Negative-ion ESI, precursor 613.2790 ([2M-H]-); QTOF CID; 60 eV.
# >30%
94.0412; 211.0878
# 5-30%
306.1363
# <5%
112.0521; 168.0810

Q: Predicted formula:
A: C17H17N5O
Q: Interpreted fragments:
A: 306.1363 C17H16N5O-; 211.0878 C13H11N2O-; 94.0412 C4H4N3-
Q: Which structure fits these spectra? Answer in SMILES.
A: Cc1ccc(-c2cncc(C(=O)NC(C)c3nc[nH]n3)c2)cc1
